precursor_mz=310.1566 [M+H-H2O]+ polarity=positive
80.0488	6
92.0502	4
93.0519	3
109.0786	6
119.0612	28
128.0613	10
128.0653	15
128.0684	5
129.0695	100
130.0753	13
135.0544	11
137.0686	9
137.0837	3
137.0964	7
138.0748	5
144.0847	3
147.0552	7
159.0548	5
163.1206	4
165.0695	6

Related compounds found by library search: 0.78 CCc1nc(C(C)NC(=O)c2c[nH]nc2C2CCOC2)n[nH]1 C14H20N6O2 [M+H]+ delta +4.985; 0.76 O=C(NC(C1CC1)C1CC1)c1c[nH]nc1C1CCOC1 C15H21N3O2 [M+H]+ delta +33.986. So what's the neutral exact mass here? 327.1583. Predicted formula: C18H21N3O3. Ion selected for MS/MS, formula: C18H20N3O2+. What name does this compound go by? N-[(2-hydroxy-2,3-dihydro-1H-inden-2-yl)methyl]-3-(oxolan-3-yl)-1H-pyrazole-4-carboxamide. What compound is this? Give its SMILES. O=C(NCC1(O)Cc2ccccc2C1)c1c[nH]nc1C1CCOC1. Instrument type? Bruker timsTOF Pro 2. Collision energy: 40 eV. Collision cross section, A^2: 179.3.
